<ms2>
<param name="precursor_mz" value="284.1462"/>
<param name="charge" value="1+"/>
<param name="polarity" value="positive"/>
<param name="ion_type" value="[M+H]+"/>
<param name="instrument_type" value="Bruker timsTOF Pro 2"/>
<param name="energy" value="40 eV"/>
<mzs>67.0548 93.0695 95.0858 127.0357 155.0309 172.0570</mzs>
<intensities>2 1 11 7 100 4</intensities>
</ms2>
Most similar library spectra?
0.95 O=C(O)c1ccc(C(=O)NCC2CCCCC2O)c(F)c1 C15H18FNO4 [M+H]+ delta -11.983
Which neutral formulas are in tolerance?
C15H19F2NO2 (+1.9 ppm), C12H20F3NO3 (-2.1 ppm), C15H22FNOS (-6.0 ppm), C9H22ClN5O3 (-7.7 ppm); 17 CHNOPSFCl formulas within 10 ppm
Which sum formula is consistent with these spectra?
C15H19F2NO2
Product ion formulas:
172.0570 C8H8F2NO+, 155.0309 C8H5F2O+, 127.0357 C7H5F2+, 95.0858 C7H11+
Connectivity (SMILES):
Cc1cc(C(=O)NCC2CCCC(O)C2)c(F)cc1F
